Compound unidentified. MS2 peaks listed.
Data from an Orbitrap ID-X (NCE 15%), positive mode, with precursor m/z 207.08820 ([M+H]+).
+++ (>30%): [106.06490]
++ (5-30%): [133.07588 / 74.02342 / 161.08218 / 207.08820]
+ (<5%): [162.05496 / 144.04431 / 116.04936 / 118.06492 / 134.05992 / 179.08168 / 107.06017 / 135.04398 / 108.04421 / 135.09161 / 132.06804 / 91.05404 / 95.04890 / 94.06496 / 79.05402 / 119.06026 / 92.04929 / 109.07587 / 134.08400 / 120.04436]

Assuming [M+H]+, what neutral mass results? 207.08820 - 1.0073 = 206.0809 Da.
Of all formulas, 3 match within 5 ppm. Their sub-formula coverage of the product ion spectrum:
C9H10N4O2 +2.7 ppm, 100%
C6H11FN4O3 -2.9 ppm, 78%
C9H18OS2 +4.9 ppm, 0%
In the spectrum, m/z 161.08218 is attributed to C8H9N4+ from C9H10N4O2, which C6H11FN4O3 cannot reproduce.
C9H10N4O2 accounts for the largest share of fragment intensity and is selected (+2.7 ppm, RDBE 7).
Formulas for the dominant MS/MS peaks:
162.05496 C9H8NO2+, loss of H3N3
161.08218 C8H9N4+, loss of formic acid (or H2O + CO) (CH2O2)
144.04431 C9H6NO+, loss of H5N3O
116.04936 C8H6N+, loss of CH5N3O2
74.02342 C2H4NO2+, loss of C7H7N3
Fragment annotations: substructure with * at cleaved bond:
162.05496 *c1ccc(CC(N)C(=O)O)cc1
161.08218 *C(N)Cc1ccc(N=[N+]=[N-])cc1
144.04431 *C(=O)C(N)Cc1ccc(*)cc1
116.04936 *c1ccc(CC(*)N)cc1
Everything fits 4-Azido-L-phenylalanine, C9H10N4O2, SMILES [N-]=[N+]=Nc1ccc(CC(N)C(=O)O)cc1.
